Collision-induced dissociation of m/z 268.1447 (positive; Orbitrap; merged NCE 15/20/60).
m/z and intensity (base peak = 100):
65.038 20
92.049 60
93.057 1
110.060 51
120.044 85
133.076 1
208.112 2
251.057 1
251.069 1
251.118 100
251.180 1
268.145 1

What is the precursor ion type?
[M+H]+
neutral_monoisotopic_mass:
267.1372
What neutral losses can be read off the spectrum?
H3N (ammonia) to 251.118
Which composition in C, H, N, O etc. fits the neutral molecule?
C16H17N3O
Groups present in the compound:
amide, primary amine, benzene ring, pyridine
Any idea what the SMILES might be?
Cc1cncc(C(=O)NC2Cc3ccccc3C2N)c1
